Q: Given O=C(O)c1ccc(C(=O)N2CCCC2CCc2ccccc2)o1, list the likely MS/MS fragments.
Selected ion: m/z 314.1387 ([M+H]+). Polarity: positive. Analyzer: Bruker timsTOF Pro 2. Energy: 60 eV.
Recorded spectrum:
STRONG [> 30 %]: 139.0032 95.0133 91.0548
MEDIUM [5–30 %]: 117.0708 115.0548
